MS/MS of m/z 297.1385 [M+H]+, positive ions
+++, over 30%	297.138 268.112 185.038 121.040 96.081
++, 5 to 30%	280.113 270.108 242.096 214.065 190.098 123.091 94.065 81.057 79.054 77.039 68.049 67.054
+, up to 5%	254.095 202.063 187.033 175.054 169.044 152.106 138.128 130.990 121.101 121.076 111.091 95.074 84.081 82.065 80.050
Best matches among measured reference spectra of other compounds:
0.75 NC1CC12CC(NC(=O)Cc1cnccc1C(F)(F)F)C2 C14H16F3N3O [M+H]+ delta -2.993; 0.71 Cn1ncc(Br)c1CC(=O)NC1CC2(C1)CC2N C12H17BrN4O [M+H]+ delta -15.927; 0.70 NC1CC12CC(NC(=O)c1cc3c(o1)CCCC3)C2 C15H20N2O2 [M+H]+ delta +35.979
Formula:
C13H20N4O2S
Top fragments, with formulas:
268.112 C12H18N3O2S+; 185.038 C7H9N2O2S+; 96.081 C6H10N+; 94.065 C6H8N+; 79.054 C6H7+
Canonical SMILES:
C1C(NS(=O)(=O)c2cnn(C3CCC3)c2)CC12CC2N
Instrument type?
Bruker timsTOF Pro 2
Which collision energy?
20 eV
Collision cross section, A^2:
174.3
